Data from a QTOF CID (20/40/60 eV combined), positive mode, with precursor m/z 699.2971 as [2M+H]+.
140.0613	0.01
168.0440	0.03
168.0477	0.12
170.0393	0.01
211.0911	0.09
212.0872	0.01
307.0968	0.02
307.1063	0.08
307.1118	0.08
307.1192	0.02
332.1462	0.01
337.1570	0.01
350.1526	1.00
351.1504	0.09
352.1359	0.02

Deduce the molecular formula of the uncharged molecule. C15H22F3N3OS. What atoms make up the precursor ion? C30H45F6N6O2S2+. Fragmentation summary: 168.0477 C8H10NOS+. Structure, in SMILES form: CC(C)Cc1nc(C(=O)N2CCN(C(C)C(F)(F)F)CC2)cs1.
